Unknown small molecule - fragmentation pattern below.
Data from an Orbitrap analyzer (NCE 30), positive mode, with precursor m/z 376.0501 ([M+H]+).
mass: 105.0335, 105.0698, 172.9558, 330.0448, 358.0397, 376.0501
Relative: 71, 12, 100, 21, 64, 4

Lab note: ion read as [M+H]+, so M = 376.0501 - 1.0073 = 375.0428 Da.
With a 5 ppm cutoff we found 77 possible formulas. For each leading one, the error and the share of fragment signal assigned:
C19H15Cl2NO3 -0.2 ppm, 100%
C18H15ClNO4P +0.3 ppm, 100%
C9H13Cl2F2N7O3 +0.9 ppm, 100%
Fragment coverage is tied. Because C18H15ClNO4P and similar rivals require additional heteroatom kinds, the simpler C19H15Cl2NO3 is chosen (-0.2 ppm; RDBE 12).
Taking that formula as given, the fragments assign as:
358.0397 C19H14Cl2NO2+, loss of water (H2O)
330.0448 C18H14Cl2NO+, loss of formic acid (or H2O + CO) (CH2O2)
Substructures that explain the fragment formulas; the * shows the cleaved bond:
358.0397 *C(=O)CCCc1nc(-c2ccc(Cl)c(Cl)c2)c(-c2ccccc2)o1
330.0448 *CCCc1nc(-c2ccc(Cl)c(Cl)c2)c(-c2ccccc2)o1
Formula C19H15Cl2NO3 - structure O=C(O)CCCc1nc(-c2ccc(Cl)c(Cl)c2)c(-c2ccccc2)o1.
